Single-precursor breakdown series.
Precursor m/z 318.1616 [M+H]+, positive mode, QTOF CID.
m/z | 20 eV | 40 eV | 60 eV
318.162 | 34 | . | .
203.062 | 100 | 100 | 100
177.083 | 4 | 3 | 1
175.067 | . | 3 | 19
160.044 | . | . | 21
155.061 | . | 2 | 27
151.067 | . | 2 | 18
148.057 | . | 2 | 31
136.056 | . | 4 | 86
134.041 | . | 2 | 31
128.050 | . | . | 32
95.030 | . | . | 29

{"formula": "C17H20FN3O2", "smiles": "Cc1c(C(=O)NCC2CCCOC2)cnn1-c1ccccc1F"}
